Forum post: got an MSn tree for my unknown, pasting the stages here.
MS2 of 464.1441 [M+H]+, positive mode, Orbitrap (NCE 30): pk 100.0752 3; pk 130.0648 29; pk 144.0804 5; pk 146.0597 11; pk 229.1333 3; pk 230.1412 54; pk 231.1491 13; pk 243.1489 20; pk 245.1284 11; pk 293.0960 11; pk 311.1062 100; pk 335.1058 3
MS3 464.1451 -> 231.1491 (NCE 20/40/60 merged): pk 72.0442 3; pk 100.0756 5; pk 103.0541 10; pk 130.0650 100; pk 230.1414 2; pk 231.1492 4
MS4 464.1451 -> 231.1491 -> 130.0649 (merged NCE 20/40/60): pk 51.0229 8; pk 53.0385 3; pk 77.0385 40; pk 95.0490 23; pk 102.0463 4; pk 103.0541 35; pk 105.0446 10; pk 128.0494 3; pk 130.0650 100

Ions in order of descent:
C22H24F2N3O4S+ -(C8H5F2NO3S)-> C14H19N2O+ -(C5H11NO)-> C9H8N+
Q: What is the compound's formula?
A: C22H23F2N3O4S
Q: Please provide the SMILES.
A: CCN(CC)C(=O)Cn1cc(S(=O)(=O)CC(=O)Nc2ccc(F)cc2F)c2ccccc21
